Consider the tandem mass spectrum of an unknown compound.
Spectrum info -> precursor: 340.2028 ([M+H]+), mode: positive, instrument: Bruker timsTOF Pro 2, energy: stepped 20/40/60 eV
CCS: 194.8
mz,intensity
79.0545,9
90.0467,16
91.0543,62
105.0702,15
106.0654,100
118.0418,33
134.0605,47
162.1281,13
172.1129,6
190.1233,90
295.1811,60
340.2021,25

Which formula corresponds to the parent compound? C20H25N3O2. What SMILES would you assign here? CCC(C)NC(=O)c1ccc(CNC(C(N)=O)c2ccccc2)cc1.
